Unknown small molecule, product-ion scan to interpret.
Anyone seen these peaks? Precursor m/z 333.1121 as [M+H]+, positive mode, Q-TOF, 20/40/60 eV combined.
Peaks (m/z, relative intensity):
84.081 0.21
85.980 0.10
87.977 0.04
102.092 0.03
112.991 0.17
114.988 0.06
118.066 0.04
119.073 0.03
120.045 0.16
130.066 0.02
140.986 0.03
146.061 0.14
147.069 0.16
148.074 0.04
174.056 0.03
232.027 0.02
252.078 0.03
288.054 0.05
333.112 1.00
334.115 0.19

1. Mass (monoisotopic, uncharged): 332.1040
2. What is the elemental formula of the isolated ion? C16H18ClN4O2+
3. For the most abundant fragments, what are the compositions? 288.054 C14H11ClN3O2+; 146.061 C9H8NO+; 120.045 C7H6NO+; 112.991 C4H2ClN2+; 84.081 C5H10N+
4. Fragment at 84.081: C5H10N+
5. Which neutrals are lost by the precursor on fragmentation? C2H7N (dimethylamine or ethylamine) to 288.054
6. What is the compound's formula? C16H17ClN4O2
7. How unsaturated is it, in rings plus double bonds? 10
8. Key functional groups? amide, tertiary amine, benzene ring, pyrimidine, aryl chloride
9. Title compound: {[4-(5-chloropyrimidine-4-carbonyl)-3,4-dihydro-2H-1,4-benzoxazin-2-yl]methyl}dimethylamine
10. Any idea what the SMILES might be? CN(C)CC1CN(C(=O)c2ncncc2Cl)c2ccccc2O1
